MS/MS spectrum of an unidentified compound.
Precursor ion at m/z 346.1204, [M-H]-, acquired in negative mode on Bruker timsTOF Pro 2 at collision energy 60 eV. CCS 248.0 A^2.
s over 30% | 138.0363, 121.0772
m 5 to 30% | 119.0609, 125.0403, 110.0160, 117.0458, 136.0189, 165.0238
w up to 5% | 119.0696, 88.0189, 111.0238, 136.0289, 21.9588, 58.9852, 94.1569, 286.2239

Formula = C17H18FN3O4
Smiles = [nH]1nc(C(=O)NC(C(=O)O)c2ccc(OC)c(F)c2)c2c1CCCC2
Name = 2-(3-fluoro-4-methoxyphenyl)-2-[(4,5,6,7-tetrahydro-1H-indazol-3-yl)formamido]acetic acid
